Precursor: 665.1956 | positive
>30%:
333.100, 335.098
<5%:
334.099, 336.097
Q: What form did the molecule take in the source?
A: [2M+H]+
Q: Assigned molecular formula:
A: C17H17ClN2O3
Q: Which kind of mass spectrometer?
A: Bruker timsTOF Pro 2
Q: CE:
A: 20 eV
Q: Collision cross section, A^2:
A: 269.0
